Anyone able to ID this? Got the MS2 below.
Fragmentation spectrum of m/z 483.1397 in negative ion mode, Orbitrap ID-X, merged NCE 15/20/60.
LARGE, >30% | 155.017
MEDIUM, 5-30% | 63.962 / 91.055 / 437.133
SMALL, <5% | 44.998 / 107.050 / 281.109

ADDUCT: [M+HCOO]-
FORMULA: C24H23FN2O3S
GROUPS: amide; aniline nitrogen; sulfonamide; benzene ring; aryl fluoride
SMILES: Cc1ccc(S(=O)(=O)N2CCCc3cc(NC(=O)Cc4ccc(F)cc4)ccc32)cc1
